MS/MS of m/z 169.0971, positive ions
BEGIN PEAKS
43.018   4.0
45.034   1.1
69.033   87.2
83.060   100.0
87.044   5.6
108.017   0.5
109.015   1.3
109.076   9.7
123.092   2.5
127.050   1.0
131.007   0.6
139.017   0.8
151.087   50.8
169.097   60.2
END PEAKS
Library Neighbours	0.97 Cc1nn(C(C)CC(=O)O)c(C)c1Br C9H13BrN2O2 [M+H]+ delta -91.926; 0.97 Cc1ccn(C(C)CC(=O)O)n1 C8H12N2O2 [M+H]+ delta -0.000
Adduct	[M+H]+
Formula	C8H12N2O2
Fragments	151.087 C8H11N2O+; 83.060 C4H7N2+; 69.033 C4H5O+
Rdbe	4
Smiles	Cc1ccn(CC(C)C(=O)O)n1
Instrument	Orbitrap ID-X
Collision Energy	NCE 20%
